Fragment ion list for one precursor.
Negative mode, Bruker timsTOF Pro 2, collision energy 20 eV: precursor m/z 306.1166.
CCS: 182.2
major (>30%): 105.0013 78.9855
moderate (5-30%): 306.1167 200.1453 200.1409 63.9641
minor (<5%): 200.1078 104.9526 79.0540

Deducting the [M-H-H2O]- adduct from the precursor gives 306.1166 + 19.0178 = 325.1344 Da.
Filtering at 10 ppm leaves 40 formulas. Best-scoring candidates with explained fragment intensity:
C16H23NO4S -1.0 ppm, 99%
C10H24N5O3PS +2.1 ppm, 99%
C9H20FN7O3S +3.7 ppm, 99%
C13H24FNO5S -4.6 ppm, 98%
Candidate C16H23NO4S preferred (-1.0 ppm, RDBE 6); candidates such as C10H24N5O3PS achieve the same coverage only with more heteroatom kinds.
Explaining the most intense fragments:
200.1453 C14H18N-, loss of C2H2O3S
200.1078 C13H14NO-, loss of C3H6O2S
105.0013 C3H5O2S-, loss of C13H15NO
78.9855 CH3O2S-, loss of C15H17NO
63.9641 O2S-, loss of C16H20NO
Bond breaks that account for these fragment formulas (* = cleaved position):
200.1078 *C(=O)NC(C)c1ccc2c(c1)CCCC2
105.0013 *CCS(=O)(=O)C*
The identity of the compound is CC(NC(=O)CS(=O)(=O)CCO)c1ccc2c(c1)CCCC2, formula C16H23NO4S.
